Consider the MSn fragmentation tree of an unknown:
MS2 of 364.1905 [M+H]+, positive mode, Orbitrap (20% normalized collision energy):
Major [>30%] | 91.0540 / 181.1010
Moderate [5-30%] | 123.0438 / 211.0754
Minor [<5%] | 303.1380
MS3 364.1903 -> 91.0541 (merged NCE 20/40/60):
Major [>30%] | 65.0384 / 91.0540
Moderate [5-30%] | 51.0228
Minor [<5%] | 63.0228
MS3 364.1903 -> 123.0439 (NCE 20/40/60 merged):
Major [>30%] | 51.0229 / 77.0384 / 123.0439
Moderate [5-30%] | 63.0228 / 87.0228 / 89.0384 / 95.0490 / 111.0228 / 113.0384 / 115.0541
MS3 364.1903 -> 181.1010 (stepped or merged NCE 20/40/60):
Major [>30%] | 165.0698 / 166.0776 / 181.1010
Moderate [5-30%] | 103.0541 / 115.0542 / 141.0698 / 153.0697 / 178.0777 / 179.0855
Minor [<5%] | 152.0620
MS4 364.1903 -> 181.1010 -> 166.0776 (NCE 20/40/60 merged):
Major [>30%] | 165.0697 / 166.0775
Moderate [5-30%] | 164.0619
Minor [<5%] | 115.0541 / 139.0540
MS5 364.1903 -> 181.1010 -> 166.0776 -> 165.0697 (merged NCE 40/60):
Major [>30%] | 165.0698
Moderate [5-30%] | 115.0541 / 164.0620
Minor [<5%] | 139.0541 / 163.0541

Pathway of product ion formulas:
C23H26NO3+ -(C16H19NO3)-> C7H7+
C23H26NO3+ -(C9H13NO3)-> C14H13+ -(CH3)-> C13H10+ -(H)-> C13H9+
{"formula": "C23H25NO3", "smiles": "OCCNCc1ccc(OCc2ccccc2)c(OCc2ccccc2)c1"}
